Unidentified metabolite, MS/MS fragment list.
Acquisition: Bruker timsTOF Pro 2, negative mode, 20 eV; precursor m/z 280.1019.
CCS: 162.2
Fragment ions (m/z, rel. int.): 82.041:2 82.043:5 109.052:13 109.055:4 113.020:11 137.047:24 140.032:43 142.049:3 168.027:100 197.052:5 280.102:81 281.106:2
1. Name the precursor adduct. [M-H]-
2. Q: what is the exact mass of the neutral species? 281.1088
3. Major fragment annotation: 168.027 C8H4F2NO-, 140.032 C7H4F2N-, 137.047 C5H5N4O-
4. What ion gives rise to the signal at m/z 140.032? C7H4F2N-
5. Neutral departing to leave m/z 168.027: C4H8N4
6. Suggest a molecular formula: C12H13F2N5O
7. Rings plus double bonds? 8
8. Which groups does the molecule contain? urea; benzene ring; aryl fluoride
9. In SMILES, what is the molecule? Cn1ncnc1CNC(=O)NCc1cc(F)cc(F)c1
